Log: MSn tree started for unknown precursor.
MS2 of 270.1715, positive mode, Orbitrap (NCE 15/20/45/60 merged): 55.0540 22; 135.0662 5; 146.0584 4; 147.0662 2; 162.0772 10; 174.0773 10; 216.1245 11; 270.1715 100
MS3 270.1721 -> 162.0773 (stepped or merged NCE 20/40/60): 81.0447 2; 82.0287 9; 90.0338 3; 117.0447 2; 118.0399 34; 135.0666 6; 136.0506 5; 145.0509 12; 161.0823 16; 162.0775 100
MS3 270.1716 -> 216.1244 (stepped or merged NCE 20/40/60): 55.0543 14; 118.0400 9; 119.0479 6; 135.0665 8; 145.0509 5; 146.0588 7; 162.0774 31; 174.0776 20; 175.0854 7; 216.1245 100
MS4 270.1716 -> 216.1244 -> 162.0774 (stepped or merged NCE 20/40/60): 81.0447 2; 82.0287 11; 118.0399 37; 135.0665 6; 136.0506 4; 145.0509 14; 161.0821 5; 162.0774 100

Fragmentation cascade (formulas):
C15H20N5+ -(C8H12)-> C7H8N5+
C15H20N5+ -(C4H6)-> C11H14N5+ -(C4H6)-> C7H8N5+
Adduct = [M+H]+
Formula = C15H19N5
Smiles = Nc1ccc2c(N(CC3CC3)CC3CC3)ncnc2n1
